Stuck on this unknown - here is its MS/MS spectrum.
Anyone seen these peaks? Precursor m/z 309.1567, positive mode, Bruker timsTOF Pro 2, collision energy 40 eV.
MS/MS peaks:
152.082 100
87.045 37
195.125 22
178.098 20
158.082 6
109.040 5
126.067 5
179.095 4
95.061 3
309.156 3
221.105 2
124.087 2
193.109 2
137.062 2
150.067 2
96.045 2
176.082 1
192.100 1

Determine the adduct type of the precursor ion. [M+H]+. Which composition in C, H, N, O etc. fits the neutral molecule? C14H20N4O4. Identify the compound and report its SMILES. COc1ccnc(N2CCN(C(=O)C3COCCO3)CC2)n1. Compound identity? 2-[4-(1,4-dioxane-2-carbonyl)piperazin-1-yl]-4-methoxypyrimidine.
